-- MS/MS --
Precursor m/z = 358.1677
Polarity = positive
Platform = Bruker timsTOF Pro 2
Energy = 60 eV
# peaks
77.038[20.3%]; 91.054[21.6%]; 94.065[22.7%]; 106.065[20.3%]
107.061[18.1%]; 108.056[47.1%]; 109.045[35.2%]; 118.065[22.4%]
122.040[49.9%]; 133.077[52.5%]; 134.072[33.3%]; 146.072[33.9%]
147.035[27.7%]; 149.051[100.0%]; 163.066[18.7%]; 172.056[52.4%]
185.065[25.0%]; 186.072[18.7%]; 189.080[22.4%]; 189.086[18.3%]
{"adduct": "[M+H]+", "neutral_mass": "357.1601", "precursor_ion": "C18H21FN5O2+", "fragments": "172.056 C11H7FN+; 149.051 C8H6FN2+; 122.040 C7H5FN+", "diagnostic_ions": "109.045 = fluorobenzyl; 77.038 = phenyl", "formula": "C18H20FN5O2", "rdbe": "11", "groups": "amide, methoxy, aniline nitrogen, nitrile, benzene ring, piperidine, pyrazole", "smiles": "COCC(=O)Nc1c[nH]nc1C1CCCN(c2cccc(F)c2C#N)C1"}
